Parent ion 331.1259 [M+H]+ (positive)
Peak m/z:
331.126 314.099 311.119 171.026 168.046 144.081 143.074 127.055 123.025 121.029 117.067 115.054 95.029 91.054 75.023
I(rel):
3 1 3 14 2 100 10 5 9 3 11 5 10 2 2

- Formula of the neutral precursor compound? C18H16F2N2O2
- Compound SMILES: O=C(NCCc1c[nH]c2ccccc12)c1ccccc1OC(F)F
- Which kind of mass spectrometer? Bruker timsTOF Pro 2
- Energy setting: 20/40/60 eV combined
- CCS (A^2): 168.9
